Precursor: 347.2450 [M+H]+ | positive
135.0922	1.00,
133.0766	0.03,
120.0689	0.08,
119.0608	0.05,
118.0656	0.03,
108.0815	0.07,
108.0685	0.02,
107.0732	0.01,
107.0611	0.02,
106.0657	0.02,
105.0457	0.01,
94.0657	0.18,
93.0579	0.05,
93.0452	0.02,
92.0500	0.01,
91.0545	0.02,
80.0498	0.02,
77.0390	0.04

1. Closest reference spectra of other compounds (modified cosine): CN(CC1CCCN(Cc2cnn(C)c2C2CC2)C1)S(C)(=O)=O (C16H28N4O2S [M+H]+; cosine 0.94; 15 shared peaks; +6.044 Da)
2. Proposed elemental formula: C19H30N4O2
3. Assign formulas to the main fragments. 135.0922 C8H11N2+; 120.0689 C7H8N2+; 108.0815 C7H10N+; 94.0657 C6H8N+; 93.0579 C6H7N+
4. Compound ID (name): 2-[N-(2-cyclohexylethyl)-1-(2-methyl-4,5,6,7-tetrahydro-2H-indazol-4-yl)formamido]acetamide
5. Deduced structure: Cn1cc2c(n1)CCCC2C(=O)N(CCC1CCCCC1)CC(N)=O
6. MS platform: Bruker timsTOF Pro 2
7. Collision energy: 60 eV
8. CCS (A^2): 192.3
